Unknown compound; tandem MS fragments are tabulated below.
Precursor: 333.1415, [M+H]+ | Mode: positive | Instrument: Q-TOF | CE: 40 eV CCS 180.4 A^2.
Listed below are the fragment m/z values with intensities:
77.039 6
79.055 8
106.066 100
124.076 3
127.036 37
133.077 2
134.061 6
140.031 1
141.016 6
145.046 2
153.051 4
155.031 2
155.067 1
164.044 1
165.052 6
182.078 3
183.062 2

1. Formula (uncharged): C18H18F2N2O2
2. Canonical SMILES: Cc1cnc(C(=O)NC2CCOC2c2ccc(F)c(F)c2)c(C)c1
